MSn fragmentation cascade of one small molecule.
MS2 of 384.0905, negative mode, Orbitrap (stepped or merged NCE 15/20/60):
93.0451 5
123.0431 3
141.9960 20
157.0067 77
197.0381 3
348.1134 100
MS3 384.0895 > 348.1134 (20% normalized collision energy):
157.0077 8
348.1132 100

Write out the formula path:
C15H19ClN5O3S- -(ClH)-> C15H18N5O3S-
{"adduct": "[M+Cl]-", "formula": "C15H19N5O3S", "name": "N-[1-(3-ETHOXYPYRAZIN-2-YL)PYRROLIDIN-3-YL]PYRIDINE-3-SULFONAMIDE", "smiles": "CCOc1nccnc1N1CCC(NS(=O)(=O)c2cccnc2)C1"}
